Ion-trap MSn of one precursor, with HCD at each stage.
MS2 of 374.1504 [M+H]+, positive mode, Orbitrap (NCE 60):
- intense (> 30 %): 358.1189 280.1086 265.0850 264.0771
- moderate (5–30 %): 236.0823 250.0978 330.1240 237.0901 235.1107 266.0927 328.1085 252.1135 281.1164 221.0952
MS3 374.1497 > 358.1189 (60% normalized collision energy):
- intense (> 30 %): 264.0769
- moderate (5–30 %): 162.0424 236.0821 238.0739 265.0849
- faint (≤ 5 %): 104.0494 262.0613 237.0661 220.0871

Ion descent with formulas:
C22H20N3O3+ -(CH4)-> C21H16N3O3+
Formula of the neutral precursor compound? C22H19N3O3. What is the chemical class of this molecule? Benzene and substituted derivatives / Diphenylethers. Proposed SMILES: COc1cc2ncnc(Nc3ccc(Oc4ccccc4)cc3)c2cc1OC.
